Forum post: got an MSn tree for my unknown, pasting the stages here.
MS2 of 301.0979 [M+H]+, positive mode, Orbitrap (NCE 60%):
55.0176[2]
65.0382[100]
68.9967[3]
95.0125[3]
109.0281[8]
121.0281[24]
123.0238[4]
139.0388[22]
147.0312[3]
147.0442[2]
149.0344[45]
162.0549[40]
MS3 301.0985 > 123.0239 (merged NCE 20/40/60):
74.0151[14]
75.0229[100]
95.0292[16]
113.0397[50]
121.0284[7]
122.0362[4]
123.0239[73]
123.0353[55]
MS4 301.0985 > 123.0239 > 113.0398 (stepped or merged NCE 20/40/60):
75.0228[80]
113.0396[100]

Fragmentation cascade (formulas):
C16H14FN2O3+ -(C9H10N2O2)-> C7H4FO+
{"formula": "C16H13FN2O3", "smiles": "c12cc(C(C)=NNC(=O)c3cccc(F)c3)ccc1OCO2"}
